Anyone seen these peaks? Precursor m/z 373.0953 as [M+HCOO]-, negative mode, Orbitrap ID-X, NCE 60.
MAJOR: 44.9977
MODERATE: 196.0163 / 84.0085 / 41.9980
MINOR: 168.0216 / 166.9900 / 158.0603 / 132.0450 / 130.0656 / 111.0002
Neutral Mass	328.0979
Candidate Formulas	C16H21FO2S2 (+1.2 ppm), C13H22F2O3S2 (-2.3 ppm), C18H17ClN2O2 (-2.3 ppm), C15H20O6S (-2.9 ppm), C11H13F5N4O2 (+3.8 ppm); 35 CHNOPSFCl formulas within 5 ppm
Formula	C18H17ClN2O2
Fragments	196.0163 C9H7ClNO2-; 130.0656 C9H8N-; 111.0002 C6H4Cl-; 84.0085 C3H2NO2-; 41.9980 CNO-
Diagnostic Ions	41.9980 = cyanate
Smiles	Cn1cc(C(O)CNC(=O)c2cccc(Cl)c2)c2ccccc21
